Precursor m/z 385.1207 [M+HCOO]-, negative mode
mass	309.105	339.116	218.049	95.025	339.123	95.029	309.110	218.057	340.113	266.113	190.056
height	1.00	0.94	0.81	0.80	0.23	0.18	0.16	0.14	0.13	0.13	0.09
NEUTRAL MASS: 340.1223
FORMULA: C19H17FN2O3
FRAGMENTS: 339.116 C19H16FN2O3-; 309.105 C18H14FN2O2-; 190.056 C10H7FN2O-; 95.029 C6H4F-; 95.025 C4H3N2O-
SMILES: O=C(Cc1coc(-c2ccc(F)cc2)n1)NC(CO)c1ccccc1
INSTRUMENT: Bruker timsTOF Pro 2
COLLISION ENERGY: stepped 20/40/60 eV
CCS: 194.8
